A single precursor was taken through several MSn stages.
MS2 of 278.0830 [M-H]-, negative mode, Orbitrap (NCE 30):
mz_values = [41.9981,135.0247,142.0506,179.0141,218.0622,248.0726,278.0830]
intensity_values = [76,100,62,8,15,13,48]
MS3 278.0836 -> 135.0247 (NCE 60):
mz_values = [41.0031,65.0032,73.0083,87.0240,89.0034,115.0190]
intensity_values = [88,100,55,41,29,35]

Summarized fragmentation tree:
C14H13FNO4- -(C6H9NO3)-> C8H4FO-
{"formula": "C14H14FNO4", "smiles": "O=C(NC1(CO)CCOC1)c1cc(F)cc2ccoc12"}
